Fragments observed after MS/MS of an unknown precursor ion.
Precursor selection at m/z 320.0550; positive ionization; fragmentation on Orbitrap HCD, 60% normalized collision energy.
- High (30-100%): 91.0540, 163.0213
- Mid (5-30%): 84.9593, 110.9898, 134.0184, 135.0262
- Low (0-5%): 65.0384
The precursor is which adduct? [M+H]+
What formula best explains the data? C16H11F2NO2S
Output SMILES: O=C(NCc1ccc(-c2ccsc2)o1)c1c(F)cccc1F
